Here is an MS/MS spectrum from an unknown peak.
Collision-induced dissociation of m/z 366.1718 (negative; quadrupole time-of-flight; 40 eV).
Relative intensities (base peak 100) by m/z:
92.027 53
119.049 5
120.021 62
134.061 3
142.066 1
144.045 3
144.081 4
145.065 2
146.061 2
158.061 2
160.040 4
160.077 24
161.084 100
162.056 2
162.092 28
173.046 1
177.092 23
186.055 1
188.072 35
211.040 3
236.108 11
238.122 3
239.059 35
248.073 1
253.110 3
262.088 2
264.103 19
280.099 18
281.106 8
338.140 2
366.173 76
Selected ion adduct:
[M-H]-
MolecularFormula:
C22H25NO4
double_bond_equivalents:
11
Identify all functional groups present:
amide; phenol; benzene ring
What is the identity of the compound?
4-methyl-1-[4-(oxan-4-yloxy)benzoyl]-1,2,3,4-tetrahydroquinolin-8-ol
Give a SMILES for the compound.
CC1CCN(C(=O)c2ccc(OC3CCOCC3)cc2)c2c(O)cccc21
